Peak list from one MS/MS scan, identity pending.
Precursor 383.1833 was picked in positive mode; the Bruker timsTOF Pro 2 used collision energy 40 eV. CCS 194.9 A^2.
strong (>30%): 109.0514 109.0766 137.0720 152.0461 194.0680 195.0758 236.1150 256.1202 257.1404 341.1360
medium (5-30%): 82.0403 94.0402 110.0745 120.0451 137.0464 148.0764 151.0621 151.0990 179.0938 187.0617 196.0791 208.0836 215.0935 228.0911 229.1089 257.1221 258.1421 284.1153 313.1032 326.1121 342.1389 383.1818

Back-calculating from [M+H]+, 383.1833 - 1.0073 yields a neutral mass of 382.1760 Da.
Neutral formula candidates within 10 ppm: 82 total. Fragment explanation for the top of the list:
C19H22N6O3 +1.8 ppm, 95%
C17H27N4O4P -2.5 ppm, 95%
C19H30N2O2S2 +3.0 ppm, 89%
C13H23N10O2P +4.5 ppm, 97%
Rather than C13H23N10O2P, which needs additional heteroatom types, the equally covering C19H22N6O3 is selected (+1.8 ppm, RDBE 12).
Top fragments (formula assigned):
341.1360 C16H17N6O3+, loss of propene (C3H6)
326.1121 C15H14N6O3+, loss of C4H9
313.1032 C14H13N6O3+, loss of C5H10
Fragment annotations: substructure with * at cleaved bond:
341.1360 *n1c2c(=O)n(C)c(=O)n(C)c2n2c(-c3ccc(OCC)cc3)nnc12
313.1032 *Oc1ccc(-c2nnc3n(*)c4c(=O)n(C)c(=O)n(C)c4n23)cc1
What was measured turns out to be CCCn1c2c(=O)n(C)c(=O)n(C)c2n2c(-c3ccc(OCC)cc3)nnc12, i.e. C19H22N6O3.
